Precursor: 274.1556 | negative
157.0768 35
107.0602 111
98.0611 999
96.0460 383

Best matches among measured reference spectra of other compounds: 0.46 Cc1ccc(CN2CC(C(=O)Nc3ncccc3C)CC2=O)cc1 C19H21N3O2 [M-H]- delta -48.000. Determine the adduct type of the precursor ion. [M-H]-. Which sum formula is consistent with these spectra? C15H21N3O2. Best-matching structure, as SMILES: Cc1ncccc1NC(=O)CC(C)N1CCCCC1=O. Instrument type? Bruker timsTOF Pro 2. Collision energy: 60 eV. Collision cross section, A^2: 167.3.
